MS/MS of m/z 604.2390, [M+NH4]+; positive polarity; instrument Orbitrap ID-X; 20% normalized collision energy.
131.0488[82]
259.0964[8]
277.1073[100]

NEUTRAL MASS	586.2050
CANDIDATE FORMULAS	C30H34O12 (+0.3 ppm), C20H43O15PS (-1.5 ppm), C21H31ClF4N8O5 (+1.7 ppm), C24H36ClFN8O2S2 (-4.0 ppm); 351 CHNOPSFCl formulas within 5 ppm
FORMULA	C30H34O12
CLASS	Cinnamic acid esters
SMILES	CC1OC(OCC2OC(OC(=O)C=Cc3ccccc3)C(O)C(O)C2O)C(O)C(OC(=O)C=Cc2ccccc2)C1O
